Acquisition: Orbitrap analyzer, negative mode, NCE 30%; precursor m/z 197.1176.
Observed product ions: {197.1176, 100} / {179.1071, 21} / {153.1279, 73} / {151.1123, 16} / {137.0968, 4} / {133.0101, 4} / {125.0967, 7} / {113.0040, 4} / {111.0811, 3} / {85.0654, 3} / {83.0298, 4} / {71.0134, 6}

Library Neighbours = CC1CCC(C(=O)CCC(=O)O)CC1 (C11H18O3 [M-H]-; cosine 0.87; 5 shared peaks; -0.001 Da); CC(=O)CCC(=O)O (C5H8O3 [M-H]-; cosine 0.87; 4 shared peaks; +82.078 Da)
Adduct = [M-H]-
Candidate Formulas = C11H18O3 (-3.6 ppm)
Formula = C11H18O3
Fragments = 179.1071 C11H15O2-; 153.1279 C10H17O-; 151.1123 C10H15O-
Smiles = OC(=O)C1CC(O)(C2CCCCC2)C1
